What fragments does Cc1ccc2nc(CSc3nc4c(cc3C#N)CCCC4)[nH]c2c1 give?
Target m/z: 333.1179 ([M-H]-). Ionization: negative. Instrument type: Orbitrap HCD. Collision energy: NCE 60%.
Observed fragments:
> 30 %	189.0482 [C10H9N2S-]; 333.1170 [C19H17N4S-]
5–30 %	57.9751; 175.0326 [C9H7N2S-]; 305.0858 [C17H13N4S-]
≤ 5 %	161.0170 [C8H5N2S-]; 272.1183; 306.1057 [C18H16N3S-]
